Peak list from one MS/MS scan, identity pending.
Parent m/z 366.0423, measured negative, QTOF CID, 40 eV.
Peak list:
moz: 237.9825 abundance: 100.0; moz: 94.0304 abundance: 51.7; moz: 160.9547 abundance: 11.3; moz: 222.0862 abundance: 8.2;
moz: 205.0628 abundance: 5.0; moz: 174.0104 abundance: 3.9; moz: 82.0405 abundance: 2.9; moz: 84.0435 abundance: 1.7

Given [M-H]-, one obtains M = 366.0423 + 1.0073 = 367.0496 Da.
Candidate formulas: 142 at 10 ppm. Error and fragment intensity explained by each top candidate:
C10H12F3N7OS2 -0.3 ppm, 100%
C9H15Cl2N9OS -0.4 ppm, 100%
C16H15Cl2N3O3 +1.4 ppm, 100%
C15H15ClN3O4P +1.9 ppm, 100%
Coverage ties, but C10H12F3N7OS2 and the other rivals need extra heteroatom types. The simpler C16H15Cl2N3O3 is right (+1.4 ppm; RDBE 10).
My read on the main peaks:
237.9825 C11H6Cl2NO-, loss of C5H8N2O2
222.0862 C10H12N3O3-, loss of C6H2Cl2
160.9547 C6H3Cl2O-, loss of C10H11N3O2
94.0304 C5H4NO-, loss of C11H10Cl2N2O2
With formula C16H15Cl2N3O3, the structure that explains the spectrum is NC(=O)CCCNC(=O)c1cccc(Oc2ccc(Cl)c(Cl)c2)n1.
